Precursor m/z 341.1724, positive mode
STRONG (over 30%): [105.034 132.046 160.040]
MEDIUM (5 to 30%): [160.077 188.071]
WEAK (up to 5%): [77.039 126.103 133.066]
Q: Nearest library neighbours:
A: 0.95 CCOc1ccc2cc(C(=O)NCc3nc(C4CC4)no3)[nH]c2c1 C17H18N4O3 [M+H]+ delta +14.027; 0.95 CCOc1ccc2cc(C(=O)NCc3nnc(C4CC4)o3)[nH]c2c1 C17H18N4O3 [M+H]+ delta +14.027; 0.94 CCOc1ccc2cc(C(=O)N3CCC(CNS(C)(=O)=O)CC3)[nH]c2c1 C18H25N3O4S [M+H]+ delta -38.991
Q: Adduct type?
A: [M+H]+
Q: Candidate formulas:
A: C15H29ClO6 (-0.4 ppm), C17H20N6O2 (+1.0 ppm), C19H26F2OS (-6.2 ppm), C17H25FN2O2S (+9.0 ppm), C16H27F3O2S (-9.6 ppm); 47 CHNOPSFCl formulas within 10 ppm
Q: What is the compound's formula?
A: C17H20N6O2
Q: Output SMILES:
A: n1n[nH]c(C2CCCN(C(=O)c3cc4ccc(OCC)cc4[nH]3)C2)n1
Q: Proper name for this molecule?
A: 6-ethoxy-2-[3-(1H-1,2,3,4-tetrazol-5-yl)piperidine-1-carbonyl]-1H-indole
Q: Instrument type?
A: Bruker timsTOF Pro 2
Q: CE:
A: 60 eV
Q: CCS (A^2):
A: 186.2
